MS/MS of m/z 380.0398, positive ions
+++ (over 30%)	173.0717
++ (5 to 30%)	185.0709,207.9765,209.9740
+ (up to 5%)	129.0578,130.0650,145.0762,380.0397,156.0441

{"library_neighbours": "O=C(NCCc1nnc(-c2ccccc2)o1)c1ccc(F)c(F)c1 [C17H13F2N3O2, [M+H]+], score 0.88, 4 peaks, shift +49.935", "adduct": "[M+H]+", "formula": "C19H14BrN3O", "rdbe": "14", "smiles": "O=C(NCc1cc2cc(Br)ccc2[nH]1)c1ccc2ncccc2c1", "name": "N-[(5-bromo-1H-indol-2-yl)methyl]quinoline-6-carboxamide", "instrument": "Bruker timsTOF Pro 2", "collision_energy": "40 eV", "ccs": "191.8"}
